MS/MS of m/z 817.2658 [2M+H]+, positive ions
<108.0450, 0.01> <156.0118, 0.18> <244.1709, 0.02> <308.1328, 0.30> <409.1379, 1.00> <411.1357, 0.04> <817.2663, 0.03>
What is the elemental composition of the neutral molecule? C18H24N4O3S2
Fragment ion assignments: 156.0118 C6H6NO2S+
What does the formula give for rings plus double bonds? 9
Any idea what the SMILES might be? CC(CC(=O)Nc1ccc(S(=O)(=O)Nc2nncs2)cc1)C1CCCCC1
Proper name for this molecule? 3-cyclohexyl-N-{4-[(1,3,4-thiadiazol-2-yl)sulfamoyl]phenyl}butanamide
Instrument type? Bruker timsTOF Pro 2
Energy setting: stepped 20/40/60 eV
CCS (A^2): 284.9
